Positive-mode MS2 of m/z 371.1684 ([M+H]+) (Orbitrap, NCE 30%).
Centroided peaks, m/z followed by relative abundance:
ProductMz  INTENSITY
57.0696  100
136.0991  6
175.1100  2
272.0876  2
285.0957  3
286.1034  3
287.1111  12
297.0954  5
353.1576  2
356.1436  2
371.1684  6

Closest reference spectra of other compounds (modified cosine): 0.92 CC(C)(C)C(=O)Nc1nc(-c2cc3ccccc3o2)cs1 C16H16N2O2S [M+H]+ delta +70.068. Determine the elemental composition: C17H21F3N4O2. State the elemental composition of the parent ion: C17H22F3N4O2+. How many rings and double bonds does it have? 8. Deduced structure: CN(C)c1ccc(NC(=O)C(C)(C)C)c(Cc2nnc(C(F)(F)F)o2)c1.
